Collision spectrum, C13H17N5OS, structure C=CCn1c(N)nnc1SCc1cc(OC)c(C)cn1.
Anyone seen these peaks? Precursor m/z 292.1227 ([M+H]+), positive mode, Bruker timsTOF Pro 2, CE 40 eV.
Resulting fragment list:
Peak m/z,Relative intensity
168.0482,100
125.0827,16
137.0838,11
136.0762,10
124.0766,5
153.0246,5
77.0395,2
